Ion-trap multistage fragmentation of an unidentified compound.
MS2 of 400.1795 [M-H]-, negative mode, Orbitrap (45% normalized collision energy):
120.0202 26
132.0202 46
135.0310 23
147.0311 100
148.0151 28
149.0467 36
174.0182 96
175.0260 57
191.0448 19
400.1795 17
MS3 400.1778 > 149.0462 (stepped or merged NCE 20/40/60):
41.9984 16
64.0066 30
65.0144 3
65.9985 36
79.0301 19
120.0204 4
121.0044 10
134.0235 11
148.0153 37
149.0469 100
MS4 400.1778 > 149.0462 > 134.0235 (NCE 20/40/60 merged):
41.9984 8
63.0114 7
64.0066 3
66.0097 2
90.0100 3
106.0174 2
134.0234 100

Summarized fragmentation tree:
C23H22N5O2- -(C17H17NO)-> C6H5N4O- -(CH3)-> C5H2N4O-
formula: C23H23N5O2
smiles: O=C(Cn1ncc2c(=O)[nH]cnc21)NC(CCCc1ccccc1)c1ccccc1
